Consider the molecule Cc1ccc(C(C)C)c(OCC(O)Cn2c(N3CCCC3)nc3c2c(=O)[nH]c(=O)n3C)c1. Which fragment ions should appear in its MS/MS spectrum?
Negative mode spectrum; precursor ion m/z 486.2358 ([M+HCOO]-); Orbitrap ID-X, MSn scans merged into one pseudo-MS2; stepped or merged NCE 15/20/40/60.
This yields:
41.9983, 15 = CNO-
44.9976, 5
149.0970, 100 = C10H13O-
191.0936, 3
233.0913, 14
234.0992, 17 = C10H12N5O2-
290.1255, 9 = C13H16N5O3-
440.2303, 27 = C23H30N5O4-
